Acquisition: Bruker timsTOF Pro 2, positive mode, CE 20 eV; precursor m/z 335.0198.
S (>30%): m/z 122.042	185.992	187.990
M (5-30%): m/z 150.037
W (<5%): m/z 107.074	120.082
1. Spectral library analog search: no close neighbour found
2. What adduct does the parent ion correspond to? [M+H]+
3. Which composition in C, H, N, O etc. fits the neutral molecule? C12H13BrF2N2O2
4. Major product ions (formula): 150.037 C5H6F2NO2+, 122.042 C4H6F2NO+
5. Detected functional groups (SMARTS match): amide; benzene ring; aryl bromide
6. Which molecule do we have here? N-{[(4-bromo-2-methylphenyl)carbamoyl]methyl}-2,2-difluoropropanamide
7. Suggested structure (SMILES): Cc1cc(Br)ccc1NC(=O)CNC(=O)C(C)(F)F
